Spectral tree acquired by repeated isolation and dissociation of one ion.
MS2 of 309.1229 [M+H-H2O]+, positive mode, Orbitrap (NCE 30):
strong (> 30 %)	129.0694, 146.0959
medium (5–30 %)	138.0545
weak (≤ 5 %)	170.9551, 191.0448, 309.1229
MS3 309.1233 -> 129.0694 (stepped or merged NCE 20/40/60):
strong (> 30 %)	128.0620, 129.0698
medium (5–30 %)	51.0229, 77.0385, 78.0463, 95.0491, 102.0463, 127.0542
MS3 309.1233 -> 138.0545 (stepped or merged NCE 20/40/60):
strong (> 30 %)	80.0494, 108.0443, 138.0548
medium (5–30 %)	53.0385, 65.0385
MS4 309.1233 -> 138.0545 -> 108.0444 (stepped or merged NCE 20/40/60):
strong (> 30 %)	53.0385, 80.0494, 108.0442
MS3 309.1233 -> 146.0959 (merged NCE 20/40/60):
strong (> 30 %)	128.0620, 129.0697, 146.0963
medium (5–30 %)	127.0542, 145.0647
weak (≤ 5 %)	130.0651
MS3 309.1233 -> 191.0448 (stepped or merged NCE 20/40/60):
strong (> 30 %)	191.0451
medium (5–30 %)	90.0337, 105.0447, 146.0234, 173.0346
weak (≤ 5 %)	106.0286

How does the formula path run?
C18H17N2O3+ -(C8H8N2O3)-> C10H9+
C18H17N2O3+ -(C11H9NO)-> C7H8NO2+ -(CH2O)-> C6H6NO+
C18H17N2O3+ -(C8H5NO3)-> C10H12N+
C18H17N2O3+ -(C9H10)-> C9H7N2O3+
1. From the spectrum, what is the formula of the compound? C18H18N2O4
2. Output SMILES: O=C(NCC1(O)CCc2ccccc21)Nc1ccc2c(c1)OCO2
